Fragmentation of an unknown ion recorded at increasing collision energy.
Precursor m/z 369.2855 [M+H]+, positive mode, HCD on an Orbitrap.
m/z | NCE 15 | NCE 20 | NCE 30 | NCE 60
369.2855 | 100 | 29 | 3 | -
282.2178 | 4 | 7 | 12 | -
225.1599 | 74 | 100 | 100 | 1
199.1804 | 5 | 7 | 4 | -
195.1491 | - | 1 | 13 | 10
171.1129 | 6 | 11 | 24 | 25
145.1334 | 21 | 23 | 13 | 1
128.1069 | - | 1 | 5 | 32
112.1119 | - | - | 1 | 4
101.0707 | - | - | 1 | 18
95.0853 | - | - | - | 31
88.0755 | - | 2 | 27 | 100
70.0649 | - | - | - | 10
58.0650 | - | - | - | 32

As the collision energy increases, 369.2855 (C19H37N4O3+) gives way to 88.0755 (C4H10NO+) as the dominant ion.
1. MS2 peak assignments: 282.2178 C15H28N3O2+, 225.1599 C12H21N2O2+, 195.1491 C11H19N2O+, 171.1129 C8H15N2O2+, 145.1334 C7H17N2O+, 128.1069 C7H14NO+, 101.0707 C4H9N2O+, 95.0853 C7H11+
2. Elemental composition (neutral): C19H36N4O3
3. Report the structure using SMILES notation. CC(CNC(=O)NCC1(N2CCOCC2)CCCCC1)N1CCOCC1
